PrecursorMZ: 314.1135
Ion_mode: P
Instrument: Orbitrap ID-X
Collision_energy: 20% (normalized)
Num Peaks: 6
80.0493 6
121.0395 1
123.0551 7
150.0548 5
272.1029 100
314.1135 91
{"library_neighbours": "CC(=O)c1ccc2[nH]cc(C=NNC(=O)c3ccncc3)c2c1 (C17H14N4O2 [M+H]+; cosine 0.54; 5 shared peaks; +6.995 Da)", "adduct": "[M+H]+", "neutral_mass": "313.1063", "formula": "C16H15N3O4", "fragments": "272.1029 C14H14N3O3+; 150.0548 C8H8NO2+; 123.0551 C6H7N2O+; 80.0493 C5H6N+", "smiles": "COc1cc(C=NNC(=O)c2ccncc2)ccc1OC(C)=O"}
